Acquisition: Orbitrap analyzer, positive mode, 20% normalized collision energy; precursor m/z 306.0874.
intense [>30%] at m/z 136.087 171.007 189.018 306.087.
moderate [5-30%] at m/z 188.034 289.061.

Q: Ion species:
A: [M+H]+
Q: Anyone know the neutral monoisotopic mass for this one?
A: 305.0792
Q: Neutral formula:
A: C12H12ClN7O
Q: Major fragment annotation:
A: 289.061 C12H10ClN6O+; 171.007 C5H4ClN4O+; 136.087 C7H10N3+
Q: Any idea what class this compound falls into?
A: Pyrazines
Q: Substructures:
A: aniline nitrogen, guanidine, benzene ring, aryl chloride
Q: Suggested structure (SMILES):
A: NC(=NC(=O)c1nc(Cl)c(N)nc1N)Nc1ccccc1
